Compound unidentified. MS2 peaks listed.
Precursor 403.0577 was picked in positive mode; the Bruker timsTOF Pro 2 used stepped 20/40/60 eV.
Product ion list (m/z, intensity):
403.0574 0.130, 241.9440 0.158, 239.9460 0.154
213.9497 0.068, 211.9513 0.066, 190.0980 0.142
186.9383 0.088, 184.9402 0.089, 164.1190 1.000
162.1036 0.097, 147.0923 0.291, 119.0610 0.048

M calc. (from [M+H]+): 403.0577 - 1.0073 = 402.0504 Da
Elemental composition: C18H16BrFN4O, +3.2 ppm, RDBE 12.
Formulas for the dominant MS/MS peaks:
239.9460 C9H4BrFNO+, loss of C9H13N3
211.9513 C8H4BrFN+, loss of C10H13N3O
190.0980 C10H12N3O+, loss of C8H5BrFN
Proposed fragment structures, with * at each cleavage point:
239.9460 *C(=O)c1cc2c(F)cc(Br)cc2[nH]1
211.9513 *c1cc2c(F)cc(Br)cc2[nH]1
190.0980 *C(=O)N1CCC(c2cnccn2)CC1
Structure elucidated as O=C(c1cc2c(F)cc(Br)cc2[nH]1)N1CCC(c2cnccn2)CC1; its formula is C18H16BrFN4O.
